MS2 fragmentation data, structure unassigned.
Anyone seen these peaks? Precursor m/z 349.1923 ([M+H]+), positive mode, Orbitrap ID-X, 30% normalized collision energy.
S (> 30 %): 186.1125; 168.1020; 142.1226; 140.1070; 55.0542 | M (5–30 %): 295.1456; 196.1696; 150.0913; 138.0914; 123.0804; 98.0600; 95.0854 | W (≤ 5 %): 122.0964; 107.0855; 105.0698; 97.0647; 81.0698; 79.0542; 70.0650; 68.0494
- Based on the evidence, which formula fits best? C19H25FN2O3
- What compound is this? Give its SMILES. O=C(Nc1cc(F)ccc1OCC1CC1)N1CCC(C2CCOC2)C1
